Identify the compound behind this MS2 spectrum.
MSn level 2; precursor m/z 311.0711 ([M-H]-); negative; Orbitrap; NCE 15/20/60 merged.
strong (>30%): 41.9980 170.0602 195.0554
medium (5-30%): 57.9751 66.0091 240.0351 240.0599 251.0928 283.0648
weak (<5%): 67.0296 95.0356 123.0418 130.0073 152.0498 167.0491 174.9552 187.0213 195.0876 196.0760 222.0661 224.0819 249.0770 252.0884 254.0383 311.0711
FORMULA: C14H12N6OS
SMILES: Cn1nnc(NC(=S)NC(=O)c2ccc3ccccc3c2)n1
